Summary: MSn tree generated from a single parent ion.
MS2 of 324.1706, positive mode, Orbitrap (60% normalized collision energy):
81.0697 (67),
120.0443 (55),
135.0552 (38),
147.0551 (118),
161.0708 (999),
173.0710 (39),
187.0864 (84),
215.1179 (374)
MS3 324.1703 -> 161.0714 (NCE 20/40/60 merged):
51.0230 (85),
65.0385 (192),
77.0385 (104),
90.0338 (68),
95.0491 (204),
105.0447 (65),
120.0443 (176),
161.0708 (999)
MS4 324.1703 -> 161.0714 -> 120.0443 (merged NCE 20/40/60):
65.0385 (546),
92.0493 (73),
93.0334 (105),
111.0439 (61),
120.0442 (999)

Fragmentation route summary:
C19H22N3O2+ -(C10H13NO)-> C9H9N2O+ -(C2H3N)-> C7H6NO+
adduct: [M+H]+
formula: C19H21N3O2
name: 2-(3-{[(2-methylpyridin-4-yl)oxy]methyl}piperidin-1-yl)-1,3-benzoxazole
smiles: Cc1cc(OCC2CCCN(c3nc4ccccc4o3)C2)ccn1
